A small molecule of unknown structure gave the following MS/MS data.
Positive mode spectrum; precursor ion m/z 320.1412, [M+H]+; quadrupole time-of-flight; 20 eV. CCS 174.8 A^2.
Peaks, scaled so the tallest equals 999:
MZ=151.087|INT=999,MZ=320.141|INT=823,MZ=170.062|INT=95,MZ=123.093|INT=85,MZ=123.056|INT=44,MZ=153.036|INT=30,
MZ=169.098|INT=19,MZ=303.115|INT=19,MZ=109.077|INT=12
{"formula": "C16H18FN3O3", "name": "2-fluoro-3-methoxy-N-[3-(4-methyl-1H-imidazol-2-yl)oxolan-3-yl]benzamide", "smiles": "COc1cccc(C(=O)NC2(c3nc(C)c[nH]3)CCOC2)c1F"}
